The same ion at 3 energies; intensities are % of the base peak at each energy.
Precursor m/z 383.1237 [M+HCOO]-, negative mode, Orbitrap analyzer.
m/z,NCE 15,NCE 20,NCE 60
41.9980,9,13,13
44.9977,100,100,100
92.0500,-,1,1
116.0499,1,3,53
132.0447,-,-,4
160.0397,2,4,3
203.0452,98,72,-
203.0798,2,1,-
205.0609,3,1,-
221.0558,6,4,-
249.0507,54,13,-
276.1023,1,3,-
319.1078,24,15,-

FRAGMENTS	319.1078 C19H15N2O3-; 203.0452 C10H7N2O3-; 116.0499 C8H6N-; 41.9980 CNO-
FORMULA	C19H18N2O4
SMILES	CC(C(=O)c1ccccc1)C1(O)C(=O)N(CC(N)=O)c2ccccc21
NAME	2-[3-hydroxy-2-oxo-3-(1-oxo-1-phenylpropan-2-yl)-2,3-dihydro-1H-indol-1-yl]acetamide
